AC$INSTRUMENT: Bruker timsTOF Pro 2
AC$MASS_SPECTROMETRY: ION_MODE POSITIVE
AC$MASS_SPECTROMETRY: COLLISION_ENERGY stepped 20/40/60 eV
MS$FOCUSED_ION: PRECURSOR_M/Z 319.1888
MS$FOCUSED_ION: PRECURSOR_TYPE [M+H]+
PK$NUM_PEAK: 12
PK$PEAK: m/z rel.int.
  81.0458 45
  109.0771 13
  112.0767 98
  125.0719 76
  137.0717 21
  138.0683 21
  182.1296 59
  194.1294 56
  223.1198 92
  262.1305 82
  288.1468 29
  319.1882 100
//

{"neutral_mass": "318.1804", "precursor_ion": "C15H23N6O2+", "fragments": "288.1468 C14H18N5O2+; 262.1305 C12H16N5O2+; 223.1198 C10H15N4O2+; 194.1294 C10H16N3O+; 182.1296 C9H16N3O+; 125.0719 C6H9N2O+; 112.0767 C6H10NO+; 81.0458 C4H5N2+", "neutral_losses": "CH5N (methylamine) to 288.1468", "formula": "C15H22N6O2", "rdbe": "8", "groups": "amide, tertiary amine, morpholine, pyrazole", "smiles": "CN1CCOC(CNC(=O)Cn2cccn2)C1c1ccnn1C"}
